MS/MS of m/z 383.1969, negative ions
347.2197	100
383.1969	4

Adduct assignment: [M+Cl]-. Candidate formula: C17H28N6O2. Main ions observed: 347.2197 C17H27N6O2-. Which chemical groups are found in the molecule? amide; tertiary amine; piperazine; pyrimidine. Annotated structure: CCCC(=O)NCC(=O)Nc1c(C)nc(N2CCN(C)CC2)nc1C. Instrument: Orbitrap ID-X. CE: 20% (normalized).
